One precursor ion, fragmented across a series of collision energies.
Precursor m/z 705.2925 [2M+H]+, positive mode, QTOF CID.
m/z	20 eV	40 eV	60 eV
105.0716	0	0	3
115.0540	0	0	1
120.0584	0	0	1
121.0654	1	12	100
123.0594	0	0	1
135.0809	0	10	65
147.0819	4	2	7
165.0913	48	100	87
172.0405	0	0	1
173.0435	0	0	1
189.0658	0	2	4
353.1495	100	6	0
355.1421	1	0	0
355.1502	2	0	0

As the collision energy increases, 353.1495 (C20H21N2O4+) gives way to 121.0654 (C8H9O+) as the dominant ion.
fragments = 353.1495 C20H21N2O4+, 165.0913 C10H13O2+, 135.0809 C9H11O+, 121.0654 C8H9O+
formula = C20H20N2O4
smiles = c1(C(CCO)NC(=O)c2c[nH]c(=O)c3ccccc23)ccc(OC)cc1
